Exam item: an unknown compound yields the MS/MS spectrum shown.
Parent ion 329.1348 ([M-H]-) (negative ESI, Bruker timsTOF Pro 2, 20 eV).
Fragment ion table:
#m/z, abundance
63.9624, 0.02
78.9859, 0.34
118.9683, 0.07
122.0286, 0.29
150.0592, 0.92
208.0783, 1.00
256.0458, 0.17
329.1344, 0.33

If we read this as [M-H]-, the neutral should be 329.1348 + 1.0073 = 330.1421 Da.
Accurate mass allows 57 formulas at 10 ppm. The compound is C15H23FN2O3S (+2.2 ppm, 5 rings plus double bonds).
Going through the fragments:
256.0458 C11H11FNO3S-, loss of diethylamine (C4H11N)
150.0592 C5H12NO2S-, loss of C10H10FNO
122.0286 C3H8NO2S-, loss of C12H14FNO
118.9683 C2HNO3S-, loss of C13H21FN
78.9859 CH3O2S-, loss of C14H19FN2O
Each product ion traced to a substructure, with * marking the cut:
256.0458 *S(=O)(=O)CC(=O)NC(C)(C)c1cccc(F)c1
150.0592 *CS(=O)(=O)N(CC)CC
118.9683 *NC(=O)CS(*)(=O)=O
78.9859 *CS(*)(=O)=O
Compound: C(C)N(CC)S(=O)(=O)CC(=O)NC(C)(C)c1cccc(F)c1; Formula: C15H23FN2O3S
